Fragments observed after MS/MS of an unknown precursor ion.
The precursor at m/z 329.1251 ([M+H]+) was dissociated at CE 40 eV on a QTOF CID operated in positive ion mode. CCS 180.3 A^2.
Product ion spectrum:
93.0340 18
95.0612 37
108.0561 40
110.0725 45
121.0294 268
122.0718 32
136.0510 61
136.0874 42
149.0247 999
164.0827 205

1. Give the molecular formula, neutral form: C16H16N4O4
2. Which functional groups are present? carboxylic acid; amide; lactam; benzene ring; pyrazole
3. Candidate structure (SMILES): c1(C(=O)O)ccc(C(=O)NC2CCN(c3cnn(C)c3)C2=O)cc1
